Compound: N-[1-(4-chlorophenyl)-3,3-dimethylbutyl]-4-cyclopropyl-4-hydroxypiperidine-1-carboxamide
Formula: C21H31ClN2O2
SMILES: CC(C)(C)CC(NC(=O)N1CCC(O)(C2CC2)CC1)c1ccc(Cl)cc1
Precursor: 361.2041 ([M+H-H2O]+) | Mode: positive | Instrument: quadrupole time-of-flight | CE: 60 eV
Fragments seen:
m/z,abundance,assignment
89.0386,19.4,C7H5+
95.0864,9.6,C7H11+
98.9995,4.8,
103.0547,21.2,C8H7+
125.0165,100.0,C7H6Cl+
128.0507,6.5,
139.0307,10.6,C8H8Cl+
CCS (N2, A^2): 200.3
